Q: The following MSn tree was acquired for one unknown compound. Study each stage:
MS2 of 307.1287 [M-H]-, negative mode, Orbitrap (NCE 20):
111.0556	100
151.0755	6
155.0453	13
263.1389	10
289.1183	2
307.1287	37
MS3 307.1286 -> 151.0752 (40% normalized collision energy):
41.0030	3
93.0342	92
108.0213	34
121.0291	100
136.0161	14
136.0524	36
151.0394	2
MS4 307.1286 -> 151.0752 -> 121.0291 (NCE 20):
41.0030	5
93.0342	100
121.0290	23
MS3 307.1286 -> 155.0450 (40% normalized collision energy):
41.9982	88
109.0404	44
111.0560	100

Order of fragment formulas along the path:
C15H19N2O5- -(C9H12O2)-> C6H7N2O3-
Formula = C15H20N2O5
Smiles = COc1cc(CN2CCNC(=O)C2CC(=O)O)cc(OC)c1
